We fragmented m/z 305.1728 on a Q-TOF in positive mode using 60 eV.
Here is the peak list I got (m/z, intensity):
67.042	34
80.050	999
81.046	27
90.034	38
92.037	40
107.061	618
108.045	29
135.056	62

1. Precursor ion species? [M+H]+
2. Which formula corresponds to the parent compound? C14H20N6O2
3. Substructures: amide, methoxy, pyrazole
4. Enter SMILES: COc1nc(NC(=O)c2cnn(CC(C)C)c2C2CC2)n[nH]1
